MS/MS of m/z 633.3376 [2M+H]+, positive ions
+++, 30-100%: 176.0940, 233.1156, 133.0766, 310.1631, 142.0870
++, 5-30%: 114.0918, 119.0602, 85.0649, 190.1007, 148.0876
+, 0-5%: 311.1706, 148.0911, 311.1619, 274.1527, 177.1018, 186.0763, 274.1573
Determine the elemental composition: C15H20N6O2
Precursor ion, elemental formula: C30H41N12O4+
Top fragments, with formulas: 233.1156 C10H13N6O+; 176.0940 C8H10N5+; 142.0870 C7H12NO2+; 133.0766 C8H9N2+; 114.0918 C6H12NO+
Molecule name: 2,2-dimethyl-N-({[3-(1-methyl-1H-1,2,3,4-tetrazol-5-yl)phenyl]carbamoyl}methyl)propanamide
Top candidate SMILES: Cn1nnnc1-c1cccc(NC(=O)CNC(=O)C(C)(C)C)c1
Instrument: Bruker timsTOF Pro 2
CE: 60 eV
CCS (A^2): 244.1
